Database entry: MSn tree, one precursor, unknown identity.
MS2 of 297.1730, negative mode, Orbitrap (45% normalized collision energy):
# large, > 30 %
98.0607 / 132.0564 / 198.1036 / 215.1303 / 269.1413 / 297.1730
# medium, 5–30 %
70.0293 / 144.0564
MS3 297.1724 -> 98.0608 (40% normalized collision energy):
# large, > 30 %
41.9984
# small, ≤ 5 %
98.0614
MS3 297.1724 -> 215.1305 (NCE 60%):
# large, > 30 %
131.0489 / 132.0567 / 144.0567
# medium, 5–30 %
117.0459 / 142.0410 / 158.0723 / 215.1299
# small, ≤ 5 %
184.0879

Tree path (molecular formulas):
C17H21N4O- -(C12H13N3)-> C5H8NO-
C17H21N4O- -(C5H6O)-> C12H15N4-
Adduct: [M-H]-
What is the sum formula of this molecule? C17H22N4O
Annotation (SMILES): O=C(NC1CCN(c2nc3ccccc3[nH]2)CC1)C1CCC1
